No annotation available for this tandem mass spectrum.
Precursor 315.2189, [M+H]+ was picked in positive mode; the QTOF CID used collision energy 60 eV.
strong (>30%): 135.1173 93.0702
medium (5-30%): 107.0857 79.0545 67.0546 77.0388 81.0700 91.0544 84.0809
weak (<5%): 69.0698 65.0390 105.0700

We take [M+H]+, so the intact neutral weighs 315.2189 - 1.0073 = 314.2116 Da.
Mass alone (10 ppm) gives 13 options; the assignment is C18H26N4O, error +3.1 ppm, RDBE 8.
Explained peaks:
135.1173 C10H15+, loss of C8H12N4O
107.0857 C8H11+, loss of C10H16N4O
93.0702 C7H9+, loss of C11H18N4O
84.0809 C5H10N+, loss of C13H17N3O; tetrahydropyridinium (piperidine type)
81.0700 C6H9+, loss of C12H18N4O
79.0545 C6H7+, loss of C12H20N4O
67.0546 C5H7+, loss of C13H20N4O
Compound: 1-(adamantane-2-carbonyl)-4-(1H-1,2,4-triazol-1-yl)piperidine. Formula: C18H26N4O. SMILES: O=C(C1C2CC3CC(C2)CC1C3)N1CCC(n2cncn2)CC1.
